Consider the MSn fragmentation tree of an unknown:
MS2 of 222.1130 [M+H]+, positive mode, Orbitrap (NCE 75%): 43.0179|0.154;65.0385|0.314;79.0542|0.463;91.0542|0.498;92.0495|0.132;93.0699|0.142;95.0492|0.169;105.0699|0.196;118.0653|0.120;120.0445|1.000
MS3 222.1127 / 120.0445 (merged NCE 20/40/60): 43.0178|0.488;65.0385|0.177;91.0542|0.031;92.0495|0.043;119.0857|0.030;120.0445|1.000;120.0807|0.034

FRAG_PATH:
C12H16NO3+, minus C5H10O2 gives C7H6NO+
Question: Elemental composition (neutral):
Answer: C12H15NO3
Question: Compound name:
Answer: 6,6-dimethyl-2-oxo-1,2,5,6,7,8-hexahydroquinoline-3-carboxylic acid
Question: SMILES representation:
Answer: CC1(C)CCc2[nH]c(=O)c(C(=O)O)cc2C1
